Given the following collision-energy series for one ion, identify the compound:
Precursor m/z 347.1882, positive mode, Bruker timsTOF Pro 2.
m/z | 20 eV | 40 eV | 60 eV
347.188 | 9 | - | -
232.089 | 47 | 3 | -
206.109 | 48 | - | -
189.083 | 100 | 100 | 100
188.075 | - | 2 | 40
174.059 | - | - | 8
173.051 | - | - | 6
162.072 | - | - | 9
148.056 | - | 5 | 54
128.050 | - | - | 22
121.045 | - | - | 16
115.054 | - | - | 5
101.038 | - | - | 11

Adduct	[M+H]+
Fragments	232.089 C12H11FN3O+, 206.109 C11H13FN3+, 189.083 C11H10FN2+, 188.075 C11H9FN2+
Formula	C18H23FN4O2
Smiles	Cn1ccnc1C(NC(=O)NC1CCC(O)CC1)c1ccccc1F
